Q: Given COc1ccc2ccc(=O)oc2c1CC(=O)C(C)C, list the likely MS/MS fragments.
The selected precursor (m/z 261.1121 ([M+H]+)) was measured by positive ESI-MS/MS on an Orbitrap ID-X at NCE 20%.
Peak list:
- s over 30%: 189.0544 [C11H9O3+]
- m 5 to 30%: 243.1015 [C15H15O3+]; 261.1122 [C15H17O4+]
- w up to 5%: 177.0545 [C10H9O3+]; 187.0390 [C11H7O3+]; 201.0545 [C12H9O3+]
